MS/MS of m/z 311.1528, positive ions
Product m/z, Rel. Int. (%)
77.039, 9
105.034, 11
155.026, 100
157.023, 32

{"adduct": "[M+H]+", "candidate_formulas": "C12H24FN2O4P (-0.8 ppm), C16H23ClN2O2 (+2.3 ppm), C14H19FN4O3 (+4.5 ppm), C12H27N2O3PS (-8.0 ppm), C17H18N4O2 (+8.2 ppm); 31 CHNOPSFCl formulas within 10 ppm", "formula": "C16H23ClN2O2", "diagnostic_ions": "77.039 = phenyl", "name": "N-({1-[(3-chloro-4-methoxyphenyl)methyl]piperidin-3-yl}methyl)acetamide", "smiles": "COc1ccc(CN2CCCC(CNC(C)=O)C2)cc1Cl", "instrument": "Bruker timsTOF Pro 2", "collision_energy": "40 eV", "ccs": "175.7"}
